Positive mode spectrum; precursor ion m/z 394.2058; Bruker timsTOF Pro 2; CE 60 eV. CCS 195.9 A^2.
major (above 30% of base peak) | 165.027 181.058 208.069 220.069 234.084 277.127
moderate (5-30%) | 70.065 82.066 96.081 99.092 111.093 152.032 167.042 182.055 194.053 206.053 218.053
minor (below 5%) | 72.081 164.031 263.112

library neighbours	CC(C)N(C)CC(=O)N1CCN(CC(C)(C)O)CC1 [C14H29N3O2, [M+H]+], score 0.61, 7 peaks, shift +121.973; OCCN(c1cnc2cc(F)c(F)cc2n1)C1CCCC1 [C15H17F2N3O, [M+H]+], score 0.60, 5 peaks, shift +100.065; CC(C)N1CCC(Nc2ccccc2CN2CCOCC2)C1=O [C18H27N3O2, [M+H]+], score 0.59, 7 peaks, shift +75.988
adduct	[M+H]+
neutral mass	393.1976
formula	C19H25F2N5O2
fragments	277.127 C14H15F2N4+; 234.084 C12H10F2N3+; 220.069 C11H8F2N3+; 208.069 C10H8F2N3+; 165.027 C8H3F2N2+
name	tert-butyl N-{[1-(6,7-difluoroquinazolin-4-yl)-4-methylpiperazin-2-yl]methyl}carbamate
smiles	CN1CCN(c2ncnc3cc(F)c(F)cc23)C(CNC(=O)OC(C)(C)C)C1
